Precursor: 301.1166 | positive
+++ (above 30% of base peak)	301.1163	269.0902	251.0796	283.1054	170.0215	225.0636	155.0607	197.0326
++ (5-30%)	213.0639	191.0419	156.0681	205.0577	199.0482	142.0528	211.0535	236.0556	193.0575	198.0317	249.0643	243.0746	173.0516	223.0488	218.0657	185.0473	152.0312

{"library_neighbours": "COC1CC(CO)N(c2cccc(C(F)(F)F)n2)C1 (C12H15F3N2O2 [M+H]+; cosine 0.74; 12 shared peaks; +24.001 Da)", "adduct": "[M+H]+", "candidate_formulas": "C10H21ClN2O6 (+1.7 ppm), C14H15F3N2O2 (+2.5 ppm), C16H16N2O4 (-5.6 ppm); 41 CHNOPSFCl formulas within 10 ppm", "formula": "C14H15F3N2O2", "fragments": "283.1054 C14H14F3N2O+; 269.0902 C13H12F3N2O+; 251.0796 C13H10F3N2+; 225.0636 C11H8F3N2+; 213.0639 C10H8F3N2+; 197.0326 C9H4F3N2+; 170.0215 C8H3F3N+; 155.0607 C10H7N2+", "smiles": "COC1CC(CO)N(c2ccc(C#N)c(C(F)(F)F)c2)C1", "instrument": "Bruker timsTOF Pro 2", "collision_energy": "stepped 20/40/60 eV", "ccs": "168.7"}
